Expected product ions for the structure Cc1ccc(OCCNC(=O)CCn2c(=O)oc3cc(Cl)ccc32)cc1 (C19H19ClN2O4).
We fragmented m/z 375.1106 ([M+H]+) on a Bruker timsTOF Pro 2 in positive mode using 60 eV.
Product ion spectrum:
182.0000 19
170.0000 7
139.0059 2
138.0103 23
110.9994 50
102.0335 16
98.0600 100
91.0549 9
75.0229 5
